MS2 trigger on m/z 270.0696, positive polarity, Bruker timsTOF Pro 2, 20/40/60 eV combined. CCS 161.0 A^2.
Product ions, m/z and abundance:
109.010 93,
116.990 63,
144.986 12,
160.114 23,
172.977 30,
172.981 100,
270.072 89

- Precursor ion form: [M+H-CH3OH]+
- Elemental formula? C14H17ClFNO3
- Top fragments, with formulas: 172.981 C7H3ClFO2+; 116.990 C5H3ClF+; 109.010 C6H2FO+
- Which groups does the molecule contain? amide; phenol; methoxy; benzene ring; aryl fluoride; aryl chloride
- Write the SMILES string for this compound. COC1(C(C)NC(=O)c2cc(F)c(O)c(Cl)c2)CCC1
